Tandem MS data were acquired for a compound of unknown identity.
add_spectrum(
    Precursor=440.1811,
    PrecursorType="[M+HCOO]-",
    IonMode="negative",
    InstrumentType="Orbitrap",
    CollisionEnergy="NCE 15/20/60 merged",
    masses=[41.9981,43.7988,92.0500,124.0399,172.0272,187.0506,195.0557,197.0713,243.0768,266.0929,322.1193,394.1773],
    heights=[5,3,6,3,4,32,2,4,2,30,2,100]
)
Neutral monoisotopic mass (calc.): 395.1845. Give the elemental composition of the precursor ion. C23H26N3O6-. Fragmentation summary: 394.1773 C22H24N3O4-; 266.0929 C15H12N3O2-; 187.0506 C10H7N2O2-; 92.0500 C6H6N-; 41.9981 CNO-. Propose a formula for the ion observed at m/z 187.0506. C10H7N2O2-. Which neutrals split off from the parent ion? CH2O2 (formic acid from the adduct) to 394.1773. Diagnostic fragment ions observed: 41.9981 = cyanate. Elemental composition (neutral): C22H25N3O4. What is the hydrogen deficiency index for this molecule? 12. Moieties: amide, benzene ring, pyridine. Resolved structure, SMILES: CCOC1CC(NC(=O)c2cccc(NC(=O)c3cccnc3)c2)C12CCCO2.
